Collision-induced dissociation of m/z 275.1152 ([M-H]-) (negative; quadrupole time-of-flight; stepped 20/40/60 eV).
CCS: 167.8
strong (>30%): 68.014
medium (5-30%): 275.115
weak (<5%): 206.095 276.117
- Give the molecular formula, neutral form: C13H16N4O3
- Identify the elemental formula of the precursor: C13H15N4O3-
- Peak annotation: 206.095 C10H12N3O2-; 68.014 C3H2NO-
- Canonical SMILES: CC1Cc2c(C(=O)NCc3ccon3)n[nH]c2C(C)O1
